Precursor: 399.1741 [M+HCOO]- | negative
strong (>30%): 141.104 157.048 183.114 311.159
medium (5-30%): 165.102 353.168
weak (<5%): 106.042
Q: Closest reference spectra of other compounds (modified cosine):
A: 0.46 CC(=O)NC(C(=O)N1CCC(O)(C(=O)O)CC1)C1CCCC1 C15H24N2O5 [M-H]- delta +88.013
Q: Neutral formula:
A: C18H24F2N2O3
Q: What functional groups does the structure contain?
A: amide, benzene ring
Q: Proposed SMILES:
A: CC(=O)NC1(C(=O)NCCc2ccc(OC(F)F)cc2)CCCCC1
Q: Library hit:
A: N-{2-[4-(difluoromethoxy)phenyl]ethyl}-1-acetamidocyclohexane-1-carboxamide
Q: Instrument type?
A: Bruker timsTOF Pro 2
Q: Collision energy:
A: 40 eV
Q: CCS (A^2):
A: 187.2
